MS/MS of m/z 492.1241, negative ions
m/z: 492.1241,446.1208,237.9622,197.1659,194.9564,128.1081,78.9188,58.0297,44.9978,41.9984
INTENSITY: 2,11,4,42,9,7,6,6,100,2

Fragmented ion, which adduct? [M+HCOO]-. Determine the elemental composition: C20H26BrN5O2. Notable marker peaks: 78.9188 = bromide. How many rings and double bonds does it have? 10. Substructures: amide, benzene ring, piperidine, aryl bromide. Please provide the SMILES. CCCC(C)NC(=O)C1CCCN(C(=O)c2ccc(Br)cc2-n2cncn2)C1. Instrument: Orbitrap ID-X, MSn scans merged into one pseudo-MS2. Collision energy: NCE 15/20/40/60 merged.
